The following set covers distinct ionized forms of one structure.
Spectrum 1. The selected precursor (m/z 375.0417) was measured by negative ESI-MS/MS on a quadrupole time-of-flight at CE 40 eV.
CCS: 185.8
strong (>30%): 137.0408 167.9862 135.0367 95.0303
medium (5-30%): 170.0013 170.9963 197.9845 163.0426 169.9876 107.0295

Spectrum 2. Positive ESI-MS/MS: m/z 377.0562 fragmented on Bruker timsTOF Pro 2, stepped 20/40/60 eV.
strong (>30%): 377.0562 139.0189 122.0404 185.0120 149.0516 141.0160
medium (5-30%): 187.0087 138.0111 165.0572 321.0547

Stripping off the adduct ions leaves 376.0490 from 375.0417 as [M-H]-, 376.0489 from 377.0562 as [M+H]+.
Neutral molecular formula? C15H10ClFN6O3. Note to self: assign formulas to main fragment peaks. from the [M-H]- precursor, 170.9963 C6H4ClN2O2-, 167.9862 C7H3ClNO2-, 163.0426 C7H4FN4-, 95.0303 C6H4F-. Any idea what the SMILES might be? O=C(Cn1nnc(-c2ccc(F)cc2)n1)Nc1ccc([N+](=O)[O-])cc1Cl. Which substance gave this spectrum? N-(2-chloro-4-nitrophenyl)-2-[5-(4-fluorophenyl)-2H-1,2,3,4-tetrazol-2-yl]acetamide.
